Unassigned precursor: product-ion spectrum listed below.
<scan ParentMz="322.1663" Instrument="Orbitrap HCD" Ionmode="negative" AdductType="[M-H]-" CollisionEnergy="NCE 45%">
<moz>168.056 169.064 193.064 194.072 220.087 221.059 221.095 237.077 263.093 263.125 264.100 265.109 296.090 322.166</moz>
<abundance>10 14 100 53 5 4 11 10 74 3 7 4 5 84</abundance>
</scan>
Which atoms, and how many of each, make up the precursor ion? C18H20N5O-
Assigned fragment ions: 265.109 C15H13N4O-, 264.100 C15H12N4O-, 263.093 C15H11N4O-, 237.077 C13H9N4O-, 194.072 C12H8N3-, 193.064 C12H7N3-, 169.064 C10H7N3-, 168.056 C10H6N3-
Which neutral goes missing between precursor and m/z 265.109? C3H7N
Formula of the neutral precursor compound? C18H21N5O
Anyone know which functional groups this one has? amide; tertiary amine; benzene ring; pyridine; imidazole
Predicted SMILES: c12nc(-c3ccncc3)[nH]c1cccc2C(=O)NC(C)CN(C)C
